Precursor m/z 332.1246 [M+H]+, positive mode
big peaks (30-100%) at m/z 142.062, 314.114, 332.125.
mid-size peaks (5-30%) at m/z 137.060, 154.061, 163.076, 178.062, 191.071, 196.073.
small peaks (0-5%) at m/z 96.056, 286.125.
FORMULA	C16H17N3O5
PRECURSOR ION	C16H18N3O5+
FRAGMENTS	314.114 C16H16N3O4+, 163.076 C10H11O2+, 142.062 C5H8N3O2+
SMILES	COc1ccc2c(c1)OCC(C(=O)Nc1ccn(CC(=O)O)n1)C2
INSTRUMENT	Bruker timsTOF Pro 2
COLLISION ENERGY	20 eV
CCS	178.7
